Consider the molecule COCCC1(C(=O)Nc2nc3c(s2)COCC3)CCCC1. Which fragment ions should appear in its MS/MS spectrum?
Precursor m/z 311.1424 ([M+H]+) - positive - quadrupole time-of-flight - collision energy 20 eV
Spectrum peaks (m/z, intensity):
95.086 <0.85> (C7H11+), 127.112 <0.73> (C8H15O+), 155.107 <0.56> (C9H15O2+), 279.117 <0.19> (C14H19N2O2S+), 311.143 <1.00> (C15H23N2O3S+)
CCS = 172.8
